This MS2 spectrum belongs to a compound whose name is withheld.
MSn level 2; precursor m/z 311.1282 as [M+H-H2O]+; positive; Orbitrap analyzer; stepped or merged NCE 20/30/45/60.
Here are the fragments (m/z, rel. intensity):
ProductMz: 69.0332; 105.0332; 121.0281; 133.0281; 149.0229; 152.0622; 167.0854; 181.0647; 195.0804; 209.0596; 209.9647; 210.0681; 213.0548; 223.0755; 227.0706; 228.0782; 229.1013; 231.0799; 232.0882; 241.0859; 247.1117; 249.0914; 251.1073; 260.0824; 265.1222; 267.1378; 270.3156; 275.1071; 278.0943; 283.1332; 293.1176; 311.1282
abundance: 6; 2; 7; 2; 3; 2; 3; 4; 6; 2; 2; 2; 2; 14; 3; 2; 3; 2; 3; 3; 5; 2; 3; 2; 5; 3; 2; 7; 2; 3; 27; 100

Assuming [M+H-H2O]+, what neutral mass results? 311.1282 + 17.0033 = 328.1315 Da.
Only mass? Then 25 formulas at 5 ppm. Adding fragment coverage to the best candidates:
C12H20N6O3S -0.8 ppm, 78%
C10H22FN4O5P +0.9 ppm, 84%
C19H20O5 +1.3 ppm, 87%
C11H24N2O7S +3.2 ppm, 80%
C13H21N4O4P +4.4 ppm, 84%
Consensus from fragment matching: C19H20O5 (+1.3 ppm error, RDBE 10).
Assign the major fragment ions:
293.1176 C19H17O3+, loss of water (H2O)
275.1071 C19H15O2+, loss of two waters (H4O2)
223.0755 C15H11O2+, loss of C4H8O2
121.0281 C7H5O2+, loss of C12H14O2
69.0332 C4H5O+, loss of C15H14O3
Q: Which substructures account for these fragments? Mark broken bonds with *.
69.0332 *C(=O)CC(*)C
Class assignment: Tetralins
Identified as Panglimycin C (C19H20O5); SMILES: CC1CC(=O)C2=C(CCC3(O)C2C(=O)c2cccc(O)c2C3O)C1
